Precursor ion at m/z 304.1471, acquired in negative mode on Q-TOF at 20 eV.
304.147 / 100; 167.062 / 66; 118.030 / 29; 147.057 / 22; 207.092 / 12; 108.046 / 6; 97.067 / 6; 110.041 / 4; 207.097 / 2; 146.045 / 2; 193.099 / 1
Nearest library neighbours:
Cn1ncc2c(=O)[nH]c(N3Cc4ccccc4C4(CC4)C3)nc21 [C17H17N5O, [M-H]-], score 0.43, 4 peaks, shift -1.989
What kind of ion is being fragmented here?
[M-H]-
Proposed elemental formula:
C16H20FN3O2
What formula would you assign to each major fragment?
167.062 C8H8FN2O-; 147.057 C8H7N2O-; 118.030 C7H4NO-
Which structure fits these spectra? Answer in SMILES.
CCC(NCC(=O)Nc1ccccc1F)c1c(C)noc1C
